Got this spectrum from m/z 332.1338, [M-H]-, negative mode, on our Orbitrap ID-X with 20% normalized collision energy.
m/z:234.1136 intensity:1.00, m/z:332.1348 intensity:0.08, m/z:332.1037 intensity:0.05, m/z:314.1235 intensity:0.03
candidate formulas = C18H21ClFN3 (+0.8 ppm), C8H19ClF3N9 (+2.0 ppm), C18H23NO3S (+3.6 ppm), C8H21F2N7O3S (+4.8 ppm); 23 CHNOPSFCl formulas within 5 ppm
formula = C18H23NO3S
name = N-{2-hydroxy-2-[(thiophen-3-yl)methyl]propyl}-4-(propan-2-yloxy)benzamide
smiles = CC(C)Oc1ccc(C(=O)NCC(C)(O)Cc2ccsc2)cc1
